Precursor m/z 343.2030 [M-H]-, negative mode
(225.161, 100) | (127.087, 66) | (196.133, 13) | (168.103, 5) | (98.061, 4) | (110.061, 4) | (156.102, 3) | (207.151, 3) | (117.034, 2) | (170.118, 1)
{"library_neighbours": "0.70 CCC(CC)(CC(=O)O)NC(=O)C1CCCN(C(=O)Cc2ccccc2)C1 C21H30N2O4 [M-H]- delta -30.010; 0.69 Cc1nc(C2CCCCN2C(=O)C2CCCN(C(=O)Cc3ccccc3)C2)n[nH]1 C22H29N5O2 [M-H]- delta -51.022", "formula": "C20H28N2O3", "fragments": "225.161 C12H21N2O2-, 196.133 C11H18NO2-, 127.087 C6H11N2O-", "smiles": "O=C(NCC1CCCC1O)C1CCCN(C(=O)Cc2ccccc2)C1", "instrument": "Bruker timsTOF Pro 2", "collision_energy": "40 eV", "ccs": "187.2"}
